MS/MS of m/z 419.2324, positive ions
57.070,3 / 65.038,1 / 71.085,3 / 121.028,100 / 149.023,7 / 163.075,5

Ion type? [M+H]+. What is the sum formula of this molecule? C26H30N2O3. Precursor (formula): C26H31N2O3+. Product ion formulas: 163.075 C10H11O2+, 121.028 C7H5O2+. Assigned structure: CC(C)Oc1ccc(C(=O)NCC(c2cccc3ccccc23)N2CCOCC2)cc1. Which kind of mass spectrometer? Orbitrap ID-X. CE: 60% (normalized).
